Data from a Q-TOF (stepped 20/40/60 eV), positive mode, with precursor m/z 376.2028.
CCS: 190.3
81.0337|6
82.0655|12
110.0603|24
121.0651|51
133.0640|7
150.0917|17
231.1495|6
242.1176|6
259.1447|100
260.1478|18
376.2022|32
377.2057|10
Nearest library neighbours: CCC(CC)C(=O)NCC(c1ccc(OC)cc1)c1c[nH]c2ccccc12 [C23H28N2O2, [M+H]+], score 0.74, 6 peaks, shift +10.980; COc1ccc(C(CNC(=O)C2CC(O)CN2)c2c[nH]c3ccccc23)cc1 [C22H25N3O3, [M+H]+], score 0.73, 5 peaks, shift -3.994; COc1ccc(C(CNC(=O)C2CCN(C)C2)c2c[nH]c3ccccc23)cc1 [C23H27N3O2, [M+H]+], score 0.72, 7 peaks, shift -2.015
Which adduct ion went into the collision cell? [M+H]+
Formula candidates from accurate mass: C23H25N3O2 (+2.3 ppm), C20H26F5N (-8.0 ppm), C11H22F5N9 (+9.8 ppm); 60 CHNOPSFCl formulas within 10 ppm
Formula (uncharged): C23H25N3O2
Best-matching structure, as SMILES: c1cc(C(CNC(=O)C23CC(CN2)C3)c2c[nH]c3ccccc23)ccc1OC
